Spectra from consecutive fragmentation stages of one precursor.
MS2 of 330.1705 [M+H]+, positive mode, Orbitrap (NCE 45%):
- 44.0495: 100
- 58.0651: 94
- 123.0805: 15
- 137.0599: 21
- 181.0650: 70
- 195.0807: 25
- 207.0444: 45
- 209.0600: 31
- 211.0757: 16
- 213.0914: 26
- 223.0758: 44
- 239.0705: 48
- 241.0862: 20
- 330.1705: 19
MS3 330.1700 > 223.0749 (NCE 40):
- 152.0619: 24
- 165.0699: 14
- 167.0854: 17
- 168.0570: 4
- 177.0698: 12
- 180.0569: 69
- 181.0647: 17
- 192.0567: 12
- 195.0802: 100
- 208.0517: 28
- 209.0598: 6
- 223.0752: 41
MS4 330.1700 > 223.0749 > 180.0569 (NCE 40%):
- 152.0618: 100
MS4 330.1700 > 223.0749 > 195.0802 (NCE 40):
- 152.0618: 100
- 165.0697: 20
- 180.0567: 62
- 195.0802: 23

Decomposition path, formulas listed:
C19H24NO4+ -(C4H13NO2)-> C15H11O2+ -(C2H3O)-> C13H8O+
C19H24NO4+ -(C4H13NO2)-> C15H11O2+ -(CO)-> C14H11O+
Formula	C19H23NO4
Class	Alkaloids and derivatives > Morphinans
Smiles	COC1=CC2C3Cc4ccc(OC)c(O)c4C2(CCN3C)CC1=O
Name	Sinomenine
Main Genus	Sinomenium
